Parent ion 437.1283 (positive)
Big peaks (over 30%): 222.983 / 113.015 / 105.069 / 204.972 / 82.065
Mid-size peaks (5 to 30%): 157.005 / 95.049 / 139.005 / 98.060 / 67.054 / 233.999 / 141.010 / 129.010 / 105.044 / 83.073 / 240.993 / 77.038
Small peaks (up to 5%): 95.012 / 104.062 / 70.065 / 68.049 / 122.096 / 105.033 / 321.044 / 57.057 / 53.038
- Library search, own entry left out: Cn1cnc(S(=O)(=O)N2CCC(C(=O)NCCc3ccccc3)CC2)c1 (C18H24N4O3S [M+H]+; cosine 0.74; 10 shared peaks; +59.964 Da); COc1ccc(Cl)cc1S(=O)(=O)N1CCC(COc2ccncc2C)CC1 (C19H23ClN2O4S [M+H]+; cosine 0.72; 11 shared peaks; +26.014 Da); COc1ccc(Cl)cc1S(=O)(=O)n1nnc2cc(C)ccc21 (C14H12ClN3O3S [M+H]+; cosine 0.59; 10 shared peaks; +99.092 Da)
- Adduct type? [M+H]+
- Neutral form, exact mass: 436.1224
- Formula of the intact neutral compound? C21H25ClN2O4S
- Fragment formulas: 204.972 C7H6ClO3S+, 113.015 C6H6Cl+, 105.069 C8H9+, 95.049 C6H7O+, 82.065 C5H8N+
- Class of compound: Benzene and substituted derivatives
- SMILES: COc1ccc(Cl)cc1S(=O)(=O)N1CCC(C(=O)NCCc2ccccc2)CC1
- Instrument: Orbitrap ID-X
- Energy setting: NCE 60
